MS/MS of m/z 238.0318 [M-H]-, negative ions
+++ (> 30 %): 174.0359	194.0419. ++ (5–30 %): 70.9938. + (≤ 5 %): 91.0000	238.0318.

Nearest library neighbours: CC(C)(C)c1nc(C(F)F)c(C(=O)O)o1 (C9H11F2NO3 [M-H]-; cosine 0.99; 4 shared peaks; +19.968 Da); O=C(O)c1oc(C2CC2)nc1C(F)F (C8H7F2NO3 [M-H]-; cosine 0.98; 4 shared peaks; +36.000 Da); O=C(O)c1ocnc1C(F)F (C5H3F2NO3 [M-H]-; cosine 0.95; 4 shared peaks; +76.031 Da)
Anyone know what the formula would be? C11H7F2NO3
Any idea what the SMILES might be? O=C(O)c1oc(-c2ccccc2)nc1C(F)F
Instrument: Orbitrap ID-X
Collision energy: 15% (normalized)
